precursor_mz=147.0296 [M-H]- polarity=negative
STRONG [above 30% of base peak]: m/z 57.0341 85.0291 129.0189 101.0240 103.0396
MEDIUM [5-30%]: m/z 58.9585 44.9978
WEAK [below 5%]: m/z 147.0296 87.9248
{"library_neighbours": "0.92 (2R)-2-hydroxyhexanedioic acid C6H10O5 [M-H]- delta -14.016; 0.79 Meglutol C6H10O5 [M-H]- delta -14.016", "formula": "C5H8O5", "fragments": "129.0189 C5H5O4-; 103.0396 C4H7O3-; 101.0240 C4H5O3-; 85.0291 C4H5O2-; 57.0341 C3H5O-; 44.9978 CHO2-", "instrument": "Orbitrap ID-X", "collision_energy": "NCE 30"}
